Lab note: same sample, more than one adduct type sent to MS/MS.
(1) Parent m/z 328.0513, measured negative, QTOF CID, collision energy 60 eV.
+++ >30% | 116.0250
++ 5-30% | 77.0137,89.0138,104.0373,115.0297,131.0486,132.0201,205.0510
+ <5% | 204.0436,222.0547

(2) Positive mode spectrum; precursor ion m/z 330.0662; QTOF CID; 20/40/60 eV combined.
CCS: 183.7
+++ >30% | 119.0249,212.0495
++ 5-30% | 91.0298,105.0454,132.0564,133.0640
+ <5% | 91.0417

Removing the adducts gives 329.0586 from 328.0513 as [M-H]-; 329.0589 from 330.0662 as [M+H]+.
1. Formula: C14H11N5O3S
2. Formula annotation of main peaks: from the [M-H]- precursor, 205.0510 C12H5N4-; 132.0201 C6H2N3O-; 116.0250 C6H2N3-; 115.0297 C7H3N2-; 89.0138 C5HN2-
3. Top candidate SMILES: CS(=O)(=O)Nc1cccc(-c2noc(-c3cc(C#N)c[nH]3)n2)c1
